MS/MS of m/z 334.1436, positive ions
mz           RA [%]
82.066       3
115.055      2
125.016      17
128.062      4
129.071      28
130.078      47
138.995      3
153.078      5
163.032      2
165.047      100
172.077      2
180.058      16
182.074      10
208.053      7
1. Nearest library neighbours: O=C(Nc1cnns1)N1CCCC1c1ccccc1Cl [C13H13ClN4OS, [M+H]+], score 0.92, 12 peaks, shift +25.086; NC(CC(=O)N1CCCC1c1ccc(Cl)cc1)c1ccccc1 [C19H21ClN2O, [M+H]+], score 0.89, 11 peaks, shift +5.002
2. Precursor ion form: [M+H]+
3. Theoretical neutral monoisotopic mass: 333.1356
4. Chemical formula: C16H20ClN5O
5. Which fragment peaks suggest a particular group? 125.016 = chlorobenzyl
6. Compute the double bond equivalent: 9
7. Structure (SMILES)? CCn1cc(CNC(=O)N2CCCC2c2ccccc2Cl)nn1
8. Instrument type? Bruker timsTOF Pro 2
9. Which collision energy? 40 eV
10. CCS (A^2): 177.3
